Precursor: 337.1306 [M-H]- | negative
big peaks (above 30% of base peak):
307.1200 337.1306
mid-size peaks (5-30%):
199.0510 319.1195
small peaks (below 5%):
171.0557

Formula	C18H18N4O3
Fragments	319.1195 C18H15N4O2-, 307.1200 C17H15N4O2-, 199.0510 C11H7N2O2-
Groups	amide; alcohol; benzene ring; pyridine; pyrimidine
Smiles	c1(=O)[nH]c(CCC(=O)NC(CO)c2ccccn2)nc2ccccc12
Name	N-[2-hydroxy-1-(pyridin-2-yl)ethyl]-3-(4-oxo-3,4-dihydroquinazolin-2-yl)propanamide
Instrument	Bruker timsTOF Pro 2
Collision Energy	20 eV
Ccs	180.5
